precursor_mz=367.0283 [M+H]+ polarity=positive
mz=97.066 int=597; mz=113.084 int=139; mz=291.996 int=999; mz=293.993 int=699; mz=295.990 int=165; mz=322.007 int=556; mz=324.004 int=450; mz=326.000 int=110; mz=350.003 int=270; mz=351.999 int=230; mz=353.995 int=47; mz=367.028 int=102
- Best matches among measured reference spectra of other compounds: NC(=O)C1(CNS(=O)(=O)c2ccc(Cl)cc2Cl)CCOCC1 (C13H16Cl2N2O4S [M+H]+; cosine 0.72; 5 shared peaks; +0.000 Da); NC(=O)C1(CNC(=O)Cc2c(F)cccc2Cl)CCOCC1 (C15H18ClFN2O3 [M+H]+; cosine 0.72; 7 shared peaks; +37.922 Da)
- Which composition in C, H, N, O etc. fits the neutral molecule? C13H16Cl2N2O4S
- Substructure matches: amide; sulfonamide; benzene ring; aryl chloride
- Identified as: 4-[(2,5-dichlorobenzenesulfonamido)methyl]oxane-4-carboxamide
- Structure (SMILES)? C1COCCC1(CNS(=O)(=O)c1cc(Cl)ccc1Cl)C(N)=O
- MS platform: Bruker timsTOF Pro 2
- Energy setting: 20 eV
- Collision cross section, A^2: 178.8
